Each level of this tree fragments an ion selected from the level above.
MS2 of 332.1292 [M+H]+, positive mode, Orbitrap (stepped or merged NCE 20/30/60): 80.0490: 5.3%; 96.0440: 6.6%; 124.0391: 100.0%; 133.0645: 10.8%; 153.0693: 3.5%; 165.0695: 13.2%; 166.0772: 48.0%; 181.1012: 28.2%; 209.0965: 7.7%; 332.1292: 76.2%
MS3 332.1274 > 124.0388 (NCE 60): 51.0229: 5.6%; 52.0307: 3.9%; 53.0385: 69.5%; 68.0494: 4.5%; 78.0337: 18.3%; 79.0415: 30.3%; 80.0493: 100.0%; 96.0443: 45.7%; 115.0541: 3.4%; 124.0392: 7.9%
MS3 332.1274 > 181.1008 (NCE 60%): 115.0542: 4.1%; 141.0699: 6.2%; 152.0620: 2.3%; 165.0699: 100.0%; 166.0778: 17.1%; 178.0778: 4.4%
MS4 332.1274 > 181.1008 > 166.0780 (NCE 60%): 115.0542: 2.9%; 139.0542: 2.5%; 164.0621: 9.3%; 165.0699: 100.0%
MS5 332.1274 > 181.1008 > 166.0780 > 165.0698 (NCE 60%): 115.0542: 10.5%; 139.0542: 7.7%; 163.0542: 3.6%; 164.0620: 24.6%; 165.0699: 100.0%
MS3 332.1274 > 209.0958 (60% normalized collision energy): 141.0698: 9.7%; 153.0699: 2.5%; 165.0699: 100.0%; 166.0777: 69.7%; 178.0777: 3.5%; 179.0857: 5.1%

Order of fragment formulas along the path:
C21H18NO3+ -(C15H12O)-> C6H6NO2+
C21H18NO3+ -(C7H5NO3)-> C14H13+ -(CH3)-> C13H10+ -(H)-> C13H9+
C21H18NO3+ -(C6H5NO2)-> C15H13O+
Formula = C21H17NO3
Smiles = Cc1ccc(C(=O)C(OC(=O)c2ccncc2)c2ccccc2)cc1
